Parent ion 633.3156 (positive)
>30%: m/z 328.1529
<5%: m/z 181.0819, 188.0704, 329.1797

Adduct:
[2M+Na]+
Formula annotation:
C17H23NO4
double_bond_equivalents:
7
2D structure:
CC1CCC(CCC(=O)NC(Cc2ccccc2)C(=O)O)O1
Instrument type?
Bruker timsTOF Pro 2
Collision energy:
40 eV
CCS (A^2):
246.7
